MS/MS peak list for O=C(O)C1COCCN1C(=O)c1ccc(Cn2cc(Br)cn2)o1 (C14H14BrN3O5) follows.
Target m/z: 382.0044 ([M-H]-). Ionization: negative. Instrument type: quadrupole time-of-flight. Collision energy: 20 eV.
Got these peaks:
#mass/charge,rel. int.
144.941,348
224.967,438
268.957,1000
338.003,25
338.013,187
382.002,355
CCS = 231.4
